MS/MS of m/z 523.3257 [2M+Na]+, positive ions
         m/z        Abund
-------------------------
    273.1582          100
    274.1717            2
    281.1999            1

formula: C14H22N2O2
precursor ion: C28H44N4NaO4+
fragments: 273.1582 C14H22N2NaO2+
instrument: Bruker timsTOF Pro 2
collision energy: stepped 20/40/60 eV
ccs: 230.6
